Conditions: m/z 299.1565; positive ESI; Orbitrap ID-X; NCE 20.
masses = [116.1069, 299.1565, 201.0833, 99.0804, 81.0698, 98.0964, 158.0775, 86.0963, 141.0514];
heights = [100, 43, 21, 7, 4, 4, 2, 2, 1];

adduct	[M+H]+
formula	C15H20F2N2O2
rdbe	6
smiles	CC1(C)OCCC1NC(=O)NCc1ccc(C(F)F)cc1
